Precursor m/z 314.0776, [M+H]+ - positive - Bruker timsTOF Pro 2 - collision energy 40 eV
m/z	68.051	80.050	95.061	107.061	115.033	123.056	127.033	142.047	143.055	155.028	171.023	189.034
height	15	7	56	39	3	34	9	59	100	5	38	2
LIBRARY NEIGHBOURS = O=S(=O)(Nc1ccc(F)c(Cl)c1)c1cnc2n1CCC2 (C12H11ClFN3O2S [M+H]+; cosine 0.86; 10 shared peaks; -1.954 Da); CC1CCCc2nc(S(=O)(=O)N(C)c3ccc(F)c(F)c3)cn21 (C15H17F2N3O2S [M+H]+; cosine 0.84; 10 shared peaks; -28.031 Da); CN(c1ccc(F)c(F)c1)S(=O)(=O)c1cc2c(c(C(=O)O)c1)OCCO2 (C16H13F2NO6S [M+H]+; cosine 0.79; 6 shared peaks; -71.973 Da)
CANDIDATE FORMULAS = C13H13F2N3O2S (+2.1 ppm), C18H16ClNS (+3.6 ppm), C6H16ClF3N5O2P (+6.7 ppm); 58 CHNOPSFCl formulas within 10 ppm
FORMULA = C13H13F2N3O2S
SMILES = CN(c1cc(F)ccc1F)S(=O)(=O)c1cnc2n1CCC2
NAME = N-(2,5-difluorophenyl)-N-methyl-5H,6H,7H-pyrrolo[1,2-a]imidazole-3-sulfonamide
